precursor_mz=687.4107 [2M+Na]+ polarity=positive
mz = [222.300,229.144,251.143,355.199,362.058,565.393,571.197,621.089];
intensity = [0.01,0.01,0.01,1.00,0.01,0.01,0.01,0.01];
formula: C19H28N2O3
fragments: 355.199 C19H28N2NaO3+
name: rac-methyl 2-benzyl-3-{[(2R,3R)-1,2-dimethylpyrrolidin-3-yl]formamido}butanoate
smiles: COC(=O)C(Cc1ccccc1)C(C)NC(=O)C1CCN(C)C1C
instrument: Bruker timsTOF Pro 2
collision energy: 20/40/60 eV combined
ccs: 257.7
